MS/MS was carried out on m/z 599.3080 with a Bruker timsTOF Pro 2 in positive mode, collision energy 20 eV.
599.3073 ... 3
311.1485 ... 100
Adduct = [2M+Na]+
Formula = C15H20N4O2
Precursor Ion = C30H40N8NaO4+
Fragments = 311.1485 C15H20N4NaO2+
